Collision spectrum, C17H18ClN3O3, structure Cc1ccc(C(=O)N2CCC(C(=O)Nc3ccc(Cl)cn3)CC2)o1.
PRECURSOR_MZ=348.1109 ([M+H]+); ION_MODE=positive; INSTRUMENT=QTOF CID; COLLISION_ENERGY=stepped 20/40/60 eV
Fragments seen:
       mz intensity
-------------------
 109.0294       100
 112.0767         5
 129.0222         5
 138.0555         2
 192.1032        29
 220.0975        39
 266.0699        16
 348.1115        36
CCS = 175.4
